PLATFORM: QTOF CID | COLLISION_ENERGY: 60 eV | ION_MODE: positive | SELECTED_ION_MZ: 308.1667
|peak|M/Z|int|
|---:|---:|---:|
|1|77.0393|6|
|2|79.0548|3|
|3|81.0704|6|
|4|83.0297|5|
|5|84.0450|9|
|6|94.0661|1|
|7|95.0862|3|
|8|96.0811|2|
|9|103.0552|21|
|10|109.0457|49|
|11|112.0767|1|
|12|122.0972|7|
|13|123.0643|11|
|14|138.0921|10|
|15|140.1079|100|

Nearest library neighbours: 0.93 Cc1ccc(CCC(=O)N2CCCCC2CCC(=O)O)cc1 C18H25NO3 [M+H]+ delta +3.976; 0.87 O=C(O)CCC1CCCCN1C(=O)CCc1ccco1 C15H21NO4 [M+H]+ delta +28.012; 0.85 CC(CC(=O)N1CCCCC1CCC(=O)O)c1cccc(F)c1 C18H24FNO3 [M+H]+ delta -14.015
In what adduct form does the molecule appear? [M+H]+
Possible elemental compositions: C17H22FNO3 (+3.4 ppm), C13H21N7S (+4.9 ppm), C12H23ClFN5O (+6.2 ppm), C20H21NO2 (+7.1 ppm), C15H22ClN5 (+9.9 ppm); 21 CHNOPSFCl formulas within 10 ppm
Formula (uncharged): C17H22FNO3
Major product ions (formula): 140.1079 C8H14NO+, 109.0457 C7H6F+, 95.0862 C7H11+, 84.0450 C4H6NO+, 81.0704 C6H9+
Identify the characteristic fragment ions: 109.0457 = fluorobenzyl
What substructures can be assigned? carboxylic acid; amide; benzene ring; piperidine; aryl fluoride
Annotation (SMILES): O=C(O)CCC1CCCCN1C(=O)CCc1ccc(F)cc1
